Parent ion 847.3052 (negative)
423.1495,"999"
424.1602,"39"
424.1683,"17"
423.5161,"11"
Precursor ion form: [2M-H]-
Neutral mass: 424.1569
Molecular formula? C22H24N4O3S
Instrument: Bruker timsTOF Pro 2
Which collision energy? 20 eV
CCS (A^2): 276.9
